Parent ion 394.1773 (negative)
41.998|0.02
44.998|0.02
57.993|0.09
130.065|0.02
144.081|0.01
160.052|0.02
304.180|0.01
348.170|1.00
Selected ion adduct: [M+HCOO]-. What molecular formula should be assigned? C21H23N3O2. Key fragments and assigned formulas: 348.170 C21H22N3O2-; 57.993 CNO2-. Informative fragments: 41.998 = cyanate. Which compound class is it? Indoles and derivatives / Tryptamines and derivatives. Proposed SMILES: Cc1[nH]c2ccccc2c1CCNCc1ccc(C=CC(=O)NO)cc1. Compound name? Panobinostat. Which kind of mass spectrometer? Orbitrap ID-X. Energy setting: merged NCE 15/20/60.
